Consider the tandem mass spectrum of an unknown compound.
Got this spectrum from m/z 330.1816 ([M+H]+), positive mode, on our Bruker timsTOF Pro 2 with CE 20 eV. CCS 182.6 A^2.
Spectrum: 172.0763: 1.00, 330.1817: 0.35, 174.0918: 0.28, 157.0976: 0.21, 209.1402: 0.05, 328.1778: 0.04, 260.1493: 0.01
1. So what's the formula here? C18H23N3O3
2. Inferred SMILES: COCC(=O)N1CCN(Cc2ccc(O)c3nc(C)ccc23)CC1
3. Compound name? 1-{4-[(8-hydroxy-2-methylquinolin-5-yl)methyl]piperazin-1-yl}-2-methoxyethan-1-one
